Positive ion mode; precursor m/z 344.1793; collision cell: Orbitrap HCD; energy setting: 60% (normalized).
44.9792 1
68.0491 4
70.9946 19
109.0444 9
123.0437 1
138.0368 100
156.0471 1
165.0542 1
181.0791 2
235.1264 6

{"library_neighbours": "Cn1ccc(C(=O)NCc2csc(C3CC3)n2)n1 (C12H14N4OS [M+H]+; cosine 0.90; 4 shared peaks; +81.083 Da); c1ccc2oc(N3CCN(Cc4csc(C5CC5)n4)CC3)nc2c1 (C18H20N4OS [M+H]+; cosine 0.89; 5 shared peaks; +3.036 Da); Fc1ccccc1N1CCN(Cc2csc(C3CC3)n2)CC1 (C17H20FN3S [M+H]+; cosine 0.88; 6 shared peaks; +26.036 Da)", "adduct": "[M+H]+", "candidate_formulas": "C13H24F3N3O4 (+0.4 ppm), C19H25N3OS (+0.6 ppm), C16H26FN3O2S (-2.8 ppm), C13H28Cl2FN5 (+4.2 ppm), C10H25N5O8 (+5.0 ppm); 22 CHNOPSFCl formulas within 5 ppm", "formula": "C19H25N3OS", "smiles": "C1CC1c1nc(CN2CCCC(COc3cccc(C)n3)C2)cs1"}
